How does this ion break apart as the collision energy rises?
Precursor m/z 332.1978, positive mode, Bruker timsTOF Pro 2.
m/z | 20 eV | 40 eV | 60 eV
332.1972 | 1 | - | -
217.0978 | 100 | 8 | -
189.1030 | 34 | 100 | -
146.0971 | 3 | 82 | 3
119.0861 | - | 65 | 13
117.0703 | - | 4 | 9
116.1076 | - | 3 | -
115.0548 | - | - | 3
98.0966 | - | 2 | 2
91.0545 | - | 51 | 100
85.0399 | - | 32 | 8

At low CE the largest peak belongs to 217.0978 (C12H13N2O2+); by high CE, 91.0545 (C7H7+) is largest.
Q: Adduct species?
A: [M+H]+
Q: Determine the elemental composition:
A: C18H25N3O3
Q: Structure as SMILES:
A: CC1CC(O)CN(C(=O)CN2CCC(c3ccccc3)NC2=O)C1
Q: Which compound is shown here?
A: rac-1-{2-[(3R,5S)-3-hydroxy-5-methylpiperidin-1-yl]-2-oxoethyl}-4-phenyl-1,3-diazinan-2-one
